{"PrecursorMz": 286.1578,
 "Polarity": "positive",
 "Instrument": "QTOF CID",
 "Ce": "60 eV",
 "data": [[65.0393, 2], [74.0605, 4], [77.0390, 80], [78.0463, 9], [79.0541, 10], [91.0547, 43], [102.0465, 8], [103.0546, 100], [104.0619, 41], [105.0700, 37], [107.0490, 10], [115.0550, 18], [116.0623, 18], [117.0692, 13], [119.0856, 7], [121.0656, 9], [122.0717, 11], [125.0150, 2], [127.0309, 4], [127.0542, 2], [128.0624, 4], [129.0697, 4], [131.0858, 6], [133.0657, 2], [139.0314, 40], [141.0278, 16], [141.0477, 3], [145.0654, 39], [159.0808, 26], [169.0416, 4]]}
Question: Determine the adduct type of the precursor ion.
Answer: [M+H]+
Question: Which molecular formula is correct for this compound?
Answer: C15H24ClNO2
Question: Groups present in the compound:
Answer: alcohol, secondary amine, benzene ring, aryl chloride
Question: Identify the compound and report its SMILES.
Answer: Cc1cc(OCC(O)CNC(C)(C)C)cc(C)c1Cl
Question: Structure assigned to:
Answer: 1-(tert-butylamino)-3-(4-chloro-3,5-dimethylphenoxy)propan-2-ol
